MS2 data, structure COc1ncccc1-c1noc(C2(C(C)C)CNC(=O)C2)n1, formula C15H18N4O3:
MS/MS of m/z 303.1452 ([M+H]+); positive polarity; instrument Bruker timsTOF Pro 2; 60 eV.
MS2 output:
77.040 : 37 "C6H5+"
79.054 : 100 "C6H7+"
84.044 : 85 "C4H6NO+"
92.037 : 42 "C5H4N2+"
111.066 : 50
135.057 : 32
Collision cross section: 167.6
